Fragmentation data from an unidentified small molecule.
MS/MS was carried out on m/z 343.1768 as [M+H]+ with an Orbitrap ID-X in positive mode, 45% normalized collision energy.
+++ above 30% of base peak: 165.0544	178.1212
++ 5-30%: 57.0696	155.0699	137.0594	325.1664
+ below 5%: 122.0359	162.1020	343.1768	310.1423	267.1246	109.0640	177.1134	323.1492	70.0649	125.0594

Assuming [M+H]+, what neutral mass results? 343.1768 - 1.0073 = 342.1695 Da.
5 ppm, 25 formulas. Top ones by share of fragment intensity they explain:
C18H22N4O3 +1.0 ppm, 99%
C13H23ClN8O +3.5 ppm, 99%
C12H23N8O2P +4.0 ppm, 100%
Coverage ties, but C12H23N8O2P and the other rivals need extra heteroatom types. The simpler C18H22N4O3 is right (+1.0 ppm; RDBE 10).
Subformula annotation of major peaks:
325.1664 C18H21N4O2+, loss of water (H2O)
178.1212 C9H14N4+, loss of C9H9O3
165.0544 C9H9O3+, loss of C9H14N4
162.1020 C9H12N3+, loss of C9H11NO3
137.0594 C8H9O2+, loss of C10H14N4O
57.0696 C4H9+, loss of C14H14N4O3; butyl cation
Structural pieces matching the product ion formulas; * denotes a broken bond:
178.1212 *NCc1ccnc(N2CCCC2)n1
165.0544 *C(=O)c1cc(OC)cc(OC)c1
162.1020 *Cc1ccnc(N2CCCC2)n1
137.0594 *c1cc(OC)cc(OC)c1
Best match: C(=O)(NCc1ccnc(N2CCCC2)n1)c1cc(OC)cc(OC)c1 [C18H22N4O3]
